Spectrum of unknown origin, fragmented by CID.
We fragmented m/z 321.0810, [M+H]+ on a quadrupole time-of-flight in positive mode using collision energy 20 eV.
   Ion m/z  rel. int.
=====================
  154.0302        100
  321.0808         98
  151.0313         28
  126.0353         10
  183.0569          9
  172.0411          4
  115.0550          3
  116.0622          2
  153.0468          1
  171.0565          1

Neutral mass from [M+H]+: 321.0810 - 1.0073 = 320.0737 Da.
Formula: C16H14ClFN2O2, +2.9 ppm, RDBE 10 (one of 79 candidates at 10 ppm).
Reading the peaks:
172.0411 C10H6NO2+, loss of C6H9ClFN
154.0302 C7H5FNO2+, loss of C9H10ClN
151.0313 C9H8Cl+, loss of C7H7FN2O2
126.0353 C6H5FNO+, loss of C10H10ClNO
Which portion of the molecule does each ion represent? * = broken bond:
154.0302 *C(=O)c1ncc(OC)cc1F
151.0313 *CC(C*)c1cccc(Cl)c1
126.0353 *c1ncc(OC)cc1F
Record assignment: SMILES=COc1cnc(C(=O)N2CC(c3cccc(Cl)c3)C2)c(F)c1; formula=C16H14ClFN2O2
